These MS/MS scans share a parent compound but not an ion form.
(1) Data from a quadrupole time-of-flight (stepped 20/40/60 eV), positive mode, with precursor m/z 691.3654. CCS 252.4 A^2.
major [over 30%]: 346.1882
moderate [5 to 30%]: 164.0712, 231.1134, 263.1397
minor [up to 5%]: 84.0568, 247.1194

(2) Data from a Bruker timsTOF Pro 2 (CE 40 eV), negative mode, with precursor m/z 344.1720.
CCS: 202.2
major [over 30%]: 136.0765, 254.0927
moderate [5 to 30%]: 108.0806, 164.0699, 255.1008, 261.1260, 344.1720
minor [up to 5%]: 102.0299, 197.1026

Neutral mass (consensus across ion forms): 345.1791 from 691.3654 as [2M+H]+, 345.1793 from 344.1720 as [M-H]-
1. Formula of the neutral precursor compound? C17H23N5O3
2. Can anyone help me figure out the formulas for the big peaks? from the [2M+H]+ precursor, 346.1882 C17H24N5O3+; 263.1397 C14H19N2O3+; 231.1134 C13H15N2O2+; 164.0712 C9H10NO2+
3. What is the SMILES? COC1CC(c2nncn2C)N(C(=O)c2cc(O)nc(C(C)C)c2)C1
